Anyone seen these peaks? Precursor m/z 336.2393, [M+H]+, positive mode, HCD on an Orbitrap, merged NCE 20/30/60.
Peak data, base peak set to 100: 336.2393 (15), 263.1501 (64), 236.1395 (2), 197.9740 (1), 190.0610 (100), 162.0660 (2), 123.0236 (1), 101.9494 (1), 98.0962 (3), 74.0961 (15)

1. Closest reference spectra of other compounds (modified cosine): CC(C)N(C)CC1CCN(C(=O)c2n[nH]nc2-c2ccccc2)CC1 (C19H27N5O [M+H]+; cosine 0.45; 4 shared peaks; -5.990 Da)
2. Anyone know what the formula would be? C17H29N5O2
3. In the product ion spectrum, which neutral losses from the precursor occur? C4H11N (diethylamine) to 263.1501
4. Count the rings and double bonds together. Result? 6
5. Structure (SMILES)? CCN(CC)C(=O)Nc1cc(NC(=O)N(CC)CC)c(C)nc1C
6. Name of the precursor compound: N'-(5-{[(diethylamino)carbonyl]amino}-2,6-dimethyl-3-pyridinyl)-N,N-diethylurea
